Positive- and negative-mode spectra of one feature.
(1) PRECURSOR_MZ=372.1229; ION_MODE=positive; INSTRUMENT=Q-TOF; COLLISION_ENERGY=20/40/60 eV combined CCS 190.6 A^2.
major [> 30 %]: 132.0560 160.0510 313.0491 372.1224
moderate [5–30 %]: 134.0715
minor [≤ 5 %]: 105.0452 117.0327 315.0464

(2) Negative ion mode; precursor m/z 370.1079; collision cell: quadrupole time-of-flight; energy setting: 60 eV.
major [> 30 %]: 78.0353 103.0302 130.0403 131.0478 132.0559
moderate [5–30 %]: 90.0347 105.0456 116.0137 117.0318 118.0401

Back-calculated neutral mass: 371.1156 from 372.1229 as [M+H]+; 371.1152 from 370.1079 as [M-H]-.
formula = C18H18ClN5O2
fragments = from the [M+H]+ precursor, 313.0491 C15H10ClN4O2+; 160.0510 C8H6N3O+; 134.0715 C7H8N3+; 132.0560 C7H6N3+
smiles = CCCNC(=O)c1ccc(NC(=O)c2cncc3ncn(C)c23)cc1Cl
